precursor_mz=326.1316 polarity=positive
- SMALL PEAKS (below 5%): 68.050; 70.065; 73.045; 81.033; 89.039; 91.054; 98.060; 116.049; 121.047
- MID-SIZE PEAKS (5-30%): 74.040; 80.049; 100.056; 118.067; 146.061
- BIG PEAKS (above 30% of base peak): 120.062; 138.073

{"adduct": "[M+H]+", "candidate_formulas": "C10H23N5O3S2 (+0.3 ppm), C15H17F2N3O3 (+1.6 ppm), C12H24ClN3O3S (+5.0 ppm); 46 CHNOPSFCl formulas within 10 ppm", "formula": "C15H17F2N3O3", "rdbe": "8", "smiles": "COc1cc(CNC(=O)N2CC(F)(F)CC2CO)ccc1C#N", "name": "N-[(4-cyano-3-methoxyphenyl)methyl]-4,4-difluoro-2-(hydroxymethyl)pyrrolidine-1-carboxamide", "instrument": "Bruker timsTOF Pro 2", "collision_energy": "40 eV", "ccs": "182.8"}
